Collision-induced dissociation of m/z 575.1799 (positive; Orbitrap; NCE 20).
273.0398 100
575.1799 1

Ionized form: [M+H]+
Top-ranked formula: C27H26ClF3N6O3
What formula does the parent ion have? C27H27ClF3N6O3+
Assign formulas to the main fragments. 273.0398 C12H9ClF3N2+
2D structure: c1cc(CC(N)C(=O)OCC)ccc1-c1cc(OC(c2ccc(Cl)cc2-n2ccc(C)n2)C(F)(F)F)nc(N)n1
Name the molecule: Telotristat ethyl
